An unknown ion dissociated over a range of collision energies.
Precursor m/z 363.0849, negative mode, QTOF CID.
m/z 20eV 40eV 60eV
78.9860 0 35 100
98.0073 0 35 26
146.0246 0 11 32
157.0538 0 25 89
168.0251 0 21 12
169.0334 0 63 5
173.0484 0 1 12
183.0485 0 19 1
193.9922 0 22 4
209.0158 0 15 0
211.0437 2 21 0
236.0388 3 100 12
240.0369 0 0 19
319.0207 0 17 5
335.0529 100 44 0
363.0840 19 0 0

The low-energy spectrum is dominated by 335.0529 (C15H15N2O3S2-), the high-energy spectrum by 78.9860 (CH3O2S-).
PRECURSOR_TYPE: [M-H]-. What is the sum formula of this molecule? C17H20N2O3S2. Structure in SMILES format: Cc1csc(C2(NC(=O)c3cc(S(C)(=O)=O)ccc3C)CCC2)n1. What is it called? 5-methanesulfonyl-2-methyl-N-[1-(4-methyl-1,3-thiazol-2-yl)cyclobutyl]benzamide.
